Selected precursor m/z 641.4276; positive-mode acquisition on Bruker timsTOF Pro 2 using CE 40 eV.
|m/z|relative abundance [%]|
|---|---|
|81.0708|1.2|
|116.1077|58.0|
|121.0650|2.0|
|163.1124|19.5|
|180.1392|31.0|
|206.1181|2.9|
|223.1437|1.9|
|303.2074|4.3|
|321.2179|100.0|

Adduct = [2M+H]+
Neutral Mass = 320.2100
Formula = C18H28N2O3
Precursor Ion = C36H57N4O6+
Smiles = CC(C)Oc1ccc(CCNC(=O)NC2CCC(CO)C2)cc1
